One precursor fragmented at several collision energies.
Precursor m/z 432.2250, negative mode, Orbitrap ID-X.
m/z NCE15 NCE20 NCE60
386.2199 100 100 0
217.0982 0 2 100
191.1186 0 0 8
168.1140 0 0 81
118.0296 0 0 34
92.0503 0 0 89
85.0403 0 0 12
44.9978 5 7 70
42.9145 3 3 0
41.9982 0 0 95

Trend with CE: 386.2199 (C20H28N5O3-) dominant early, 217.0982 (C12H13N2O2-) dominant late.
How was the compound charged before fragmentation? [M+HCOO]-. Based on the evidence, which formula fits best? C20H29N5O3. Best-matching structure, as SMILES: CC(C)(C)NC(=O)c1cccc(NC(=O)N2CCC(N3CCNC3=O)CC2)c1.
